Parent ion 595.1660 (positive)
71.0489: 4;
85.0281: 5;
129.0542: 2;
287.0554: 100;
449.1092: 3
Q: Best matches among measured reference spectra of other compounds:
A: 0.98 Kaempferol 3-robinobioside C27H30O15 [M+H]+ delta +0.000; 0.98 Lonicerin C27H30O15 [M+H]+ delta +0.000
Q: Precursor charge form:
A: [M+H]+
Q: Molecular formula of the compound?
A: C27H30O15
Q: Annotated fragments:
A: 287.0554 C15H11O6+; 85.0281 C4H5O2+; 71.0489 C4H7O+
Q: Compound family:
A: Flavonoids / Flavonoid glycosides
Q: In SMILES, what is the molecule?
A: CC1OC(OCC2OC(Oc3cc(O)c4c(=O)cc(-c5ccc(O)c(O)c5)oc4c3)C(O)C(O)C2O)C(O)C(O)C1O
Q: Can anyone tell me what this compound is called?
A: Luteolin 7-rutinoside
Q: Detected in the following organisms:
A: Mentha x piperita, Cynara cardunculus, among others
Q: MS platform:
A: Orbitrap ID-X
Q: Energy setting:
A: 30% (normalized)
